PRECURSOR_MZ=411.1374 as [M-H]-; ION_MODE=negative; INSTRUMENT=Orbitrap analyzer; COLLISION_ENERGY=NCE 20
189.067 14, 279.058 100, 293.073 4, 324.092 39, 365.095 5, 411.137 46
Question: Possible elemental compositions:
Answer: C18H28F3O3PS (-0.5 ppm), C22H21FN2O5 (+3.0 ppm), C20H18F2N6O2 (-3.0 ppm), C14H25FN4O7S (+4.6 ppm); 91 CHNOPSFCl formulas within 5 ppm
Question: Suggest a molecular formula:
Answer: C22H21FN2O5
Question: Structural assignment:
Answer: CCOC(=O)COc1cc(-c2ccc(F)cc2)nc2ccc(NC(=O)COC)cc12
Question: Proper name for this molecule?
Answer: ETHYL 2-{[2-(4-FLUOROPHENYL)-6-(2-METHOXYACETAMIDO)QUINOLIN-4-YL]OXY}ACETATE
